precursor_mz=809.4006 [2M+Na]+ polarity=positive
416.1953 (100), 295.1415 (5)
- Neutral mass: 393.2052
- Anyone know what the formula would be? C23H27N3O3
- Precursor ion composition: C46H54N6NaO6+
- Identify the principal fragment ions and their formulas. 416.1953 C23H27N3NaO3+, 295.1415 C16H20N2NaO2+
- Resolved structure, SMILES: O=C(CC(NC(=O)c1ccccc1)c1ccccc1)NCCC(=O)N1CCCC1
- Best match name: N-[3-oxo-3-(pyrrolidin-1-yl)propyl]-3-phenyl-3-(phenylformamido)propanamide
- MS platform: Bruker timsTOF Pro 2
- Which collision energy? 60 eV
- CCS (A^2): 283.9
